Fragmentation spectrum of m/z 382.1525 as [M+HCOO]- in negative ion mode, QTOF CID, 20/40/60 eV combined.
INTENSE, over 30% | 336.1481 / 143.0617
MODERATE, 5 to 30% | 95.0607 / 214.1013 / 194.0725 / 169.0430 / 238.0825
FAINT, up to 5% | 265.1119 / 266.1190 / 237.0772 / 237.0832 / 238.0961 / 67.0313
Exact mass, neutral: 337.1539. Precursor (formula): C19H20N5O4-. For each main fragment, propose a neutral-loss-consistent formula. 336.1481 C18H18N5O2-, 143.0617 C9H7N2-, 95.0607 C5H7N2-. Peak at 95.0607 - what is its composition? C5H7N2-. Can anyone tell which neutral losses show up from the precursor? CH2O2 (formic acid from the adduct) to 336.1481. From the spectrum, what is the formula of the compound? C18H19N5O2. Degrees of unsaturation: 12. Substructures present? amide; benzene ring; pyridine; pyrazole. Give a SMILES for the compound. CCNC(=O)c1cc(NC(=O)c2cnn(CC)c2)nc2ccccc12. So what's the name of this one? N-ethyl-2-(1-ethyl-1H-pyrazole-4-amido)quinoline-4-carboxamide.
